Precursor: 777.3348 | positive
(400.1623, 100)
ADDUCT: [2M+Na]+
FORMULA: C20H22F3N3O
INSTRUMENT: Bruker timsTOF Pro 2
COLLISION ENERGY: 40 eV
CCS: 277.5
